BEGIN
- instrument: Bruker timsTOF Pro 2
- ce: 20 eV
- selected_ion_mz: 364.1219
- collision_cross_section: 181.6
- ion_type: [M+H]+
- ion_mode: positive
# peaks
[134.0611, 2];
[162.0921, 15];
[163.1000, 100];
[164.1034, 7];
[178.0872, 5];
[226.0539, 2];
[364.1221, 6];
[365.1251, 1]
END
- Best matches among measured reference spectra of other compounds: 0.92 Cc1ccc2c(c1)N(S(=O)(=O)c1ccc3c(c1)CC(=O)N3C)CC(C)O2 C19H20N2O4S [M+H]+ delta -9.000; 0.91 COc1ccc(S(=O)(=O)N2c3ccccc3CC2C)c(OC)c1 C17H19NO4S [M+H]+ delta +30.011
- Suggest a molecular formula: C18H21NO5S
- Identify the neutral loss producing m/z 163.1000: C8H9O4S
- DBE: 9
- Functional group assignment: methoxy, aniline nitrogen, sulfonamide, benzene ring
- Structure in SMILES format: S(=O)(=O)(c1cc(OC)ccc1OC)N1CC(C)Oc2cc(C)ccc21
